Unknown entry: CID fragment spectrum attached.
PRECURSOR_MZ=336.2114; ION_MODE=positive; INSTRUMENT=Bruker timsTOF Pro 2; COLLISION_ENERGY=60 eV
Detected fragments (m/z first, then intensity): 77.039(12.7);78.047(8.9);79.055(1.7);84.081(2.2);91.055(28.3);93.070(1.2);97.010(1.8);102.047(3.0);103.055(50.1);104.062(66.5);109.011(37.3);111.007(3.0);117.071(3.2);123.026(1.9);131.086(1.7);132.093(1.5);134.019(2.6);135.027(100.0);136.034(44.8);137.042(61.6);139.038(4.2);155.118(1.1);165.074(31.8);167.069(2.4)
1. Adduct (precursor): [M+H]+
2. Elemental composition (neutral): C18H29N3OS
3. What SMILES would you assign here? C(C)Sc1ccc(C(C)NC(=O)N2CCC(CN(C)C)C2)cc1
4. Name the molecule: 3-[(dimethylamino)methyl]-N-{1-[4-(ethylsulfanyl)phenyl]ethyl}pyrrolidine-1-carboxamide
